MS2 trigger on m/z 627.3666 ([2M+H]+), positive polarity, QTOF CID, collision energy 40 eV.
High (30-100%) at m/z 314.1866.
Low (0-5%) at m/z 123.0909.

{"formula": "C18H23N3O2", "fragments": "314.1866 C18H24N3O2+", "groups": "amide, methoxy, benzene ring, pyrazole", "smiles": "COc1ccc2c(c1)CCCN2C(=O)Cc1c(C)nn(C)c1C"}
